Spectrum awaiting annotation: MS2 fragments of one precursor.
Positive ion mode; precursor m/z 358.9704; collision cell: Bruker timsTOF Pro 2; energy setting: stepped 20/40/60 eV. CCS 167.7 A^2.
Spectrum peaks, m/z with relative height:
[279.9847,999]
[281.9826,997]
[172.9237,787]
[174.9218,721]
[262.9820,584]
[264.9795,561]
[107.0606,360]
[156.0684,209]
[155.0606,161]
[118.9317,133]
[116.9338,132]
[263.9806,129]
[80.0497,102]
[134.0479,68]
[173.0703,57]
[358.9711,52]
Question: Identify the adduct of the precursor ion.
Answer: [M+H]+
Question: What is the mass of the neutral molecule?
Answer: 357.9623
Question: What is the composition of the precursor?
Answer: C12H12BrN2O4S+
Question: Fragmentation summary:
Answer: 279.9847 C11H9BrN2O2+; 262.9820 C11H8BrN2O+; 172.9237 C5H2BrO2+; 156.0684 C10H8N2+; 155.0606 C10H7N2+; 134.0479 C7H6N2O+; 116.9338 C3H2Br+; 107.0606 C6H7N2+
Question: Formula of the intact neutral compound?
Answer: C12H11BrN2O4S
Question: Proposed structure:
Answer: c1(NS(C)(=O)=O)ccccc1NC(=O)c1ccc(Br)o1
